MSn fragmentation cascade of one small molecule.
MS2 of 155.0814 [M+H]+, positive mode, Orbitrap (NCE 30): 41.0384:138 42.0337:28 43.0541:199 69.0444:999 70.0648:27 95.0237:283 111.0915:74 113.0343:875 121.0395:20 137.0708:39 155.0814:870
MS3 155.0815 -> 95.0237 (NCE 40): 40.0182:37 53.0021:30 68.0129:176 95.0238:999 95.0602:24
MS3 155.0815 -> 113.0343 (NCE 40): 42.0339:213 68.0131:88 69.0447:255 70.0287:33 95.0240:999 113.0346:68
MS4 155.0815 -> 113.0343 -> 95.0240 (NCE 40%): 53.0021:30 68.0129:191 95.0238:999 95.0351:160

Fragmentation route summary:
C7H11N2O2+ -(C3H8O)-> C4H3N2O+
C7H11N2O2+ -(C3H6)-> C4H5N2O2+ -(H2O)-> C4H3N2O+
{"formula": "C7H10N2O2", "smiles": "CC(C)c1[nH]ncc1C(=O)O"}
